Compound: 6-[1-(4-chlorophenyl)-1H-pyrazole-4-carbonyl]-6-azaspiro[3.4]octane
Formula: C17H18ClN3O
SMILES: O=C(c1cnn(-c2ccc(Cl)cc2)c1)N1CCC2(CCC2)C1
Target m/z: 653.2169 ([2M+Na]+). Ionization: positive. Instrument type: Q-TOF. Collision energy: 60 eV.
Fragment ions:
78.0636 / 11,
140.1082 / 100 "C8H14NO+",
186.1041 / 9
Ion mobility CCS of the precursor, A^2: 265.6
